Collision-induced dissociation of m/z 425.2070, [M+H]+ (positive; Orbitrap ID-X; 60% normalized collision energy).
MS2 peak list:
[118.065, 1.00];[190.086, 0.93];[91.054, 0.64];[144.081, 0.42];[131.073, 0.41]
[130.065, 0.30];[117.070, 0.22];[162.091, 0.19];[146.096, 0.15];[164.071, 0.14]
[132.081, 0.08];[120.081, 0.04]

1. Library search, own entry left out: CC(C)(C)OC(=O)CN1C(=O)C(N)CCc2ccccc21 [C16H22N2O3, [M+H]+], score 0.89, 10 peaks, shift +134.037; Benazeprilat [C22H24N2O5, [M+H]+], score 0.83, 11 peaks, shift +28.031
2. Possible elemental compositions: C24H28N2O5 (-0.2 ppm), C30H26F2 (-1.3 ppm), C18H33ClF4O4 (-1.5 ppm), C17H31ClF2N6S (+2.3 ppm), C25H29FN2OS (+3.0 ppm); 65 CHNOPSFCl formulas within 5 ppm
3. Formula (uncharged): C24H28N2O5
4. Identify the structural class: Organic acids and derivatives > Carboxylic acids and derivatives > Amino acids, peptides, and analogues
5. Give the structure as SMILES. CCOC(=O)C(CCc1ccccc1)NC1CCc2ccccc2N(CC(=O)O)C1=O
6. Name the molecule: benazepril
